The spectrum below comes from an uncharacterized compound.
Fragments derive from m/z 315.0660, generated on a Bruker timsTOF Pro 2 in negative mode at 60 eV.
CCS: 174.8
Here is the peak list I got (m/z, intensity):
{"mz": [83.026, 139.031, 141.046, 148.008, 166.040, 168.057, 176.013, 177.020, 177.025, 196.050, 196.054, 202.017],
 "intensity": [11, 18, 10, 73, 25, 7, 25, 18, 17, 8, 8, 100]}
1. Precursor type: [M-H]-
2. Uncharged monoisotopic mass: 316.0727
3. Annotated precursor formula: C15H12ClN4O2-
4. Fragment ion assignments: 202.017 C10H5ClN3-; 141.046 C9H5N2-; 83.026 C3H3N2O-
5. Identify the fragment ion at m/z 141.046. C9H5N2-
6. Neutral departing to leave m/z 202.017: C5H7NO2
7. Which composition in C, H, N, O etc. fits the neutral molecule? C15H13ClN4O2
8. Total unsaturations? 11
9. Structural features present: amide, benzene ring, pyrazole, aryl chloride, alkyne
10. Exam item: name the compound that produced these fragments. 2-{[3-(3-chlorophenyl)-1H-pyrazol-4-yl]formamido}-N-(prop-2-yn-1-yl)acetamide
11. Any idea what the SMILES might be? C#CCNC(=O)CNC(=O)c1c[nH]nc1-c1cccc(Cl)c1
